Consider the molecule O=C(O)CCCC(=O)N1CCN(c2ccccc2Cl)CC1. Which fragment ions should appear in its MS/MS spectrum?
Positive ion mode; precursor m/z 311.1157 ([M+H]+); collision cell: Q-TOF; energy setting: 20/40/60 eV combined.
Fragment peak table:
strong (>30%): 293.1057 265.1098 197.0815 154.0424
medium (5-30%): 311.1158 195.0690 119.0725 118.0659 87.0443
CCS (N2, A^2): 172.1
